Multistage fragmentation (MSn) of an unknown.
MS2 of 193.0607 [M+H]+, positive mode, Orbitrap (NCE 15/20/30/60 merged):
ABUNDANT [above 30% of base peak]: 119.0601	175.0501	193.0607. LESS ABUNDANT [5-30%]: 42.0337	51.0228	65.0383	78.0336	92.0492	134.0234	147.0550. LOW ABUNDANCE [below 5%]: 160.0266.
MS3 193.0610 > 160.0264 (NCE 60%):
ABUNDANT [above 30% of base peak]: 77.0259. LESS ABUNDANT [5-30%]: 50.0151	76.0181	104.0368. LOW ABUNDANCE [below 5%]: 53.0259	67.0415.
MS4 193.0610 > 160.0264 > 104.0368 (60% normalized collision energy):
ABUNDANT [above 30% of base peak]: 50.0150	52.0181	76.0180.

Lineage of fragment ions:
C9H9N2O3+ -(CH5O)-> C8H4N2O2+ -(C2O2)-> C6H4N2+
1. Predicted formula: C9H8N2O3
2. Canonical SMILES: Cn1cc(-c2ccoc2C(=O)O)cn1
